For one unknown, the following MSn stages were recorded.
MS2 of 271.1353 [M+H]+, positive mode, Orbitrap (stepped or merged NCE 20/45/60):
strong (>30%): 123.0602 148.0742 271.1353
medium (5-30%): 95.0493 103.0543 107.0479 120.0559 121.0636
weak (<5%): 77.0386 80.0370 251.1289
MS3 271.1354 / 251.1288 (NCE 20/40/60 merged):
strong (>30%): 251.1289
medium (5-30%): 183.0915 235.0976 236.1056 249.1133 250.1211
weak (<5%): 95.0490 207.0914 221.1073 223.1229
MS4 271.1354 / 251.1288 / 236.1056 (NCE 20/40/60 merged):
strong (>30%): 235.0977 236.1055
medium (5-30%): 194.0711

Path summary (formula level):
C15H16FN4+, minus FH gives C15H15N4+, minus CH3 gives C14H12N4+
{"formula": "C15H15FN4", "smiles": "C(Nc1cnc2n[nH]c(C)c2c1)c1cc(C)ccc1F"}
